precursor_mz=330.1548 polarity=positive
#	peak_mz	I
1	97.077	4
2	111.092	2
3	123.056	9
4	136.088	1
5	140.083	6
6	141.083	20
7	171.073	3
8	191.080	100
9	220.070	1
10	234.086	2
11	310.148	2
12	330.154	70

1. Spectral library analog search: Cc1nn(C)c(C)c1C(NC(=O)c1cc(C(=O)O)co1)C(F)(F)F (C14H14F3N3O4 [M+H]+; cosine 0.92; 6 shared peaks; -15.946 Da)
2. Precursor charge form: [M+H]+
3. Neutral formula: C14H18F3N5O
4. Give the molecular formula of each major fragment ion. 191.080 C8H10F3N2+, 140.083 C6H10N3O+, 123.056 C6H7N2O+, 97.077 C5H9N2+
5. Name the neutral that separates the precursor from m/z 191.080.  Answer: C6H9N3O
6. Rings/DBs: 7
7. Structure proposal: Cc1cnn(C)c1C(=O)NC(c1c(C)nn(C)c1C)C(F)(F)F
8. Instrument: Bruker timsTOF Pro 2
9. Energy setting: stepped 20/40/60 eV
10. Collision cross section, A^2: 174.2
